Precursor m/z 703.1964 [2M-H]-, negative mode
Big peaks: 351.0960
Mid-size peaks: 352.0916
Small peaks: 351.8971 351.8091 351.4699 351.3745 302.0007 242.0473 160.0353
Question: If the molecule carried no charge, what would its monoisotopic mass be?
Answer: 352.1035
Question: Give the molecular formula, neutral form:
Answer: C17H15F3N2O3
Question: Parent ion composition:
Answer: C34H29F6N4O6-
Question: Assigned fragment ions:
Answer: 351.0960 C17H14F3N2O3-
Question: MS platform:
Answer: Bruker timsTOF Pro 2
Question: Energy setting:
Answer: 20/40/60 eV combined
Question: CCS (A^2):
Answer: 257.3
